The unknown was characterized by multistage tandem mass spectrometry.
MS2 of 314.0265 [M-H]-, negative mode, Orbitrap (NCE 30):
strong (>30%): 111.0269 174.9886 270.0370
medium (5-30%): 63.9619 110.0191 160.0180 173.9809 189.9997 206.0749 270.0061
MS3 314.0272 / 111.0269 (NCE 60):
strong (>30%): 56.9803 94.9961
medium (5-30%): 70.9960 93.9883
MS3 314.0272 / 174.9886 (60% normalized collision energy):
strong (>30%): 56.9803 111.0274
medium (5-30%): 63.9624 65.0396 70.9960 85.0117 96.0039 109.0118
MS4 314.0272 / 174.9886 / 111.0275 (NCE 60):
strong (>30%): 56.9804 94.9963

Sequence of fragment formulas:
C11H12N3O4S2-, minus C5H5N3O4S gives C6H7S-
C11H12N3O4S2-, minus C5H5N3O2 gives C6H7O2S2-, minus O2S gives C6H7S-
Formula	C11H13N3O4S2
Smiles	Cc1cc(S(=O)(=O)Nc2cnn(CC(=O)O)c2)c(C)s1
